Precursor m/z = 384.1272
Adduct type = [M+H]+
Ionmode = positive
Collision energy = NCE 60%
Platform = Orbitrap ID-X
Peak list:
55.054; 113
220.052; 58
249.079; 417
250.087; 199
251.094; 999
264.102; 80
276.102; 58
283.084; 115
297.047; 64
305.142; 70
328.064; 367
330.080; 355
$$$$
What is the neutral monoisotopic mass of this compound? 383.1191. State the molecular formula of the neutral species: C21H21NO4S. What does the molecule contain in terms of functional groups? sulfone, benzene ring, pyridine. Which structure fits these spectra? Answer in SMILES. Cn1cc(-c2cc(S(C)(=O)=O)ccc2OCC2CC2)c2ccccc2c1=O. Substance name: Trotabresib.
